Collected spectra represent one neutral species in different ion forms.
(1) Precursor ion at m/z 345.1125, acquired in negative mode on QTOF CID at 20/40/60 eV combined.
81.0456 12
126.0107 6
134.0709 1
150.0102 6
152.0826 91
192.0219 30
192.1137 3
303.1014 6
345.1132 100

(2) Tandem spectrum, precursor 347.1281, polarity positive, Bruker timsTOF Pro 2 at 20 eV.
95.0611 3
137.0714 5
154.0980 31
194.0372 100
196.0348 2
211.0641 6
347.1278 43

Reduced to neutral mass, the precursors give 346.1198 from 345.1125 as [M-H]-, 346.1208 from 347.1281 as [M+H]+.
Formula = C17H19ClN4O2
Fragments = from the [M+H]+ precursor, 211.0641 C10H12ClN2O+, 194.0372 C10H9ClNO+, 154.0980 C7H12N3O+, 137.0714 C7H9N2O+
Smiles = Cn1cc(CCC(=O)NC2CC(=O)N(c3ccccc3Cl)C2)cn1
Name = N-[1-(2-chlorophenyl)-5-oxopyrrolidin-3-yl]-3-(1-methyl-1H-pyrazol-4-yl)propanamide
